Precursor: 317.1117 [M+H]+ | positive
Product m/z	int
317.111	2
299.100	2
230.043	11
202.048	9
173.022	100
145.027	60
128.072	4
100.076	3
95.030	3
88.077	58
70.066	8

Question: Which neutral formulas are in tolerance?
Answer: C14H15F3N2O3 (+3.0 ppm), C12H20N4O2S2 (+5.2 ppm), C8H18ClFN6O4 (-5.6 ppm), C22H14F2 (-6.1 ppm), C12H15ClF2N6 (+9.3 ppm); 62 CHNOPSFCl formulas within 10 ppm
Question: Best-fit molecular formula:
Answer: C14H15F3N2O3
Question: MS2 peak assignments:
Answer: 230.043 C10H7F3NO2+, 202.048 C9H7F3NO+, 173.022 C8H4F3O+, 145.027 C7H4F3+, 128.072 C6H10NO2+, 100.076 C5H10NO+, 88.077 C4H10NO+, 70.066 C4H8N+
Question: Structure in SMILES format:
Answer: CC1(O)CN(C(=O)CNC(=O)c2ccccc2C(F)(F)F)C1
Question: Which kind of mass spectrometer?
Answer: Bruker timsTOF Pro 2
Question: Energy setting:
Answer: 20/40/60 eV combined
Question: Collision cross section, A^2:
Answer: 167.3
